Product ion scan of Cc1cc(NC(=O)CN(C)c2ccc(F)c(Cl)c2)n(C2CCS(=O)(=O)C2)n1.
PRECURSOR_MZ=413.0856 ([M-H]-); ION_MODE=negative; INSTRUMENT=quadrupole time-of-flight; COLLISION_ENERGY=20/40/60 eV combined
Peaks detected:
295.0768 999 C13H13ClFN4O-
182.9894 225
96.0565 140 C4H6N3-
122.0357 110 C5H4N3O-
413.0849 91 C17H19ClFN4O3S-
198.0130 55
244.0770 21
